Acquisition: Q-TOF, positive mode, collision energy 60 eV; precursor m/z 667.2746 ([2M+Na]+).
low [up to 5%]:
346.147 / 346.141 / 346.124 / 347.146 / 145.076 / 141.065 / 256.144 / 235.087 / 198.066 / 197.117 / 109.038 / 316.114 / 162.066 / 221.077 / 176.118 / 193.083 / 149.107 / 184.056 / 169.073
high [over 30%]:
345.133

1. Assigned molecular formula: C18H18N4O2
2. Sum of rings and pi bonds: 12
3. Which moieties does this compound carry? urea; benzene ring
4. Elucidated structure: Cc1noc(C2CN(C(=O)NCc3cccc4ccccc34)C2)n1
